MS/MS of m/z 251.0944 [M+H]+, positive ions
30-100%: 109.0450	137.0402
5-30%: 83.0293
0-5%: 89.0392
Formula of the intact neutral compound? C11H11FN4O2. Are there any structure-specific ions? 109.0450 = fluorobenzyl. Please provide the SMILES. O(C)c1nc(NC(=O)c2cc(C)cc(F)c2)n[nH]1. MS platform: Bruker timsTOF Pro 2. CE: 40 eV. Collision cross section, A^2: 154.0.
